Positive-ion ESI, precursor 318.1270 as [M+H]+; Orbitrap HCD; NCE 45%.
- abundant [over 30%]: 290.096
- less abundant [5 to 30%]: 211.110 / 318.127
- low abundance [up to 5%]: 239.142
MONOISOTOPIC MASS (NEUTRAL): 317.1198. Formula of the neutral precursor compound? C16H19N3O2S. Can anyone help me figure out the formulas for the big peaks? 290.096 C14H16N3O2S+. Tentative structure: Cc1nc(Nc2ccc(S(C)(=O)=O)cc2)cc(C2CCC2)n1.
